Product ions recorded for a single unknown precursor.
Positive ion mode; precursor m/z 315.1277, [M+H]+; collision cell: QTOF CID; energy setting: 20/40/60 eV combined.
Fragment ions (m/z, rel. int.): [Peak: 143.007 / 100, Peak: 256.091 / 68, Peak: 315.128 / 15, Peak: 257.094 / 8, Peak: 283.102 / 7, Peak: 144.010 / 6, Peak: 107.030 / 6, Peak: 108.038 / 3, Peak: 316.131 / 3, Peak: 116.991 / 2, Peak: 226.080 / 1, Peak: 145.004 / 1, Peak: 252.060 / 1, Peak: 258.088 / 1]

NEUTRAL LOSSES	CH4O (methanol) to 283.102
FORMULA	C15H20ClFN2O2
SMILES	CNC(=O)C1(COC)CCCN1Cc1ccc(F)c(Cl)c1
NAME	1-[(3-chloro-4-fluorophenyl)methyl]-2-(methoxymethyl)-N-methylpyrrolidine-2-carboxamide
